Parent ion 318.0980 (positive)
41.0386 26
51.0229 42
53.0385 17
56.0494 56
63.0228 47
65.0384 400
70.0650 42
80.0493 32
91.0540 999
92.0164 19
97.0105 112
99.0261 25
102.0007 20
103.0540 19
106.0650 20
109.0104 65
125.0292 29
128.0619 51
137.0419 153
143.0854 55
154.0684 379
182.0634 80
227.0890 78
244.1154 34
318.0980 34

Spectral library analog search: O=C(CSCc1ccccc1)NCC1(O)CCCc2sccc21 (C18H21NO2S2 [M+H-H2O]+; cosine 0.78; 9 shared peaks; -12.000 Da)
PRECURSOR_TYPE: [M+H]+
Formulas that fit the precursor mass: C9H21ClN3O5P (0.0 ppm), C17H19NOS2 (-0.3 ppm), C11H16ClF4N3O (-3.4 ppm), C14H20FNO2S2 (-3.9 ppm); 26 CHNOPSFCl formulas within 5 ppm
State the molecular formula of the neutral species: C17H19NOS2
What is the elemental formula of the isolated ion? C17H20NOS2+
Fragment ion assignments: 154.0684 C8H12NS+; 137.0419 C8H9S+; 91.0540 C7H7+
What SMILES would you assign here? O=C(CSCc1ccccc1)NCC1(c2ccsc2)CC1
MS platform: Orbitrap ID-X, MSn scans merged into one pseudo-MS2
CE: NCE 20/30/40/60 merged
